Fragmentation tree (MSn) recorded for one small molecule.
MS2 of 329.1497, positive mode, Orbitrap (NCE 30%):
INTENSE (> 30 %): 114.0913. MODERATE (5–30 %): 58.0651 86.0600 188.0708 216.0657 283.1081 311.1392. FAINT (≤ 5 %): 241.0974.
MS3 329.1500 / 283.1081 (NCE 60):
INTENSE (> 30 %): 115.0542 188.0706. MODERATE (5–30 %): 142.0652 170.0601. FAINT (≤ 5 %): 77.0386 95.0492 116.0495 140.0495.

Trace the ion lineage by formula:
C18H21N2O4+, minus C2H6O gives C16H15N2O3+
- Which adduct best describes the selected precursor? [M+H]+
- Which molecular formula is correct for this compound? C18H20N2O4
- Which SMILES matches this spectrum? O=C(c1cc(Oc2ccccc2)ccn1)N1CCOCC1CCO
